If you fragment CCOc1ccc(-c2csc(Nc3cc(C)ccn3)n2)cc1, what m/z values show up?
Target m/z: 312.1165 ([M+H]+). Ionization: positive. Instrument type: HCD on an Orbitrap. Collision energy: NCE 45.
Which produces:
dominant (above 30% of base peak) | 166.032 312.116 [C17H18N3OS+] 283.077 [C15H13N3OS+] 194.063
intermediate (5-30%) | 284.085 [C15H14N3OS+] 255.082 151.021 179.052 134.071 109.076 [C6H9N2+]
minor (below 5%) | 107.049 [C7H7O+] 122.060 134.060
